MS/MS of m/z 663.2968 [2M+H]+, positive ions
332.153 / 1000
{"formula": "C16H18FN5O2", "instrument": "Bruker timsTOF Pro 2", "collision_energy": "20 eV", "ccs": "232.3"}
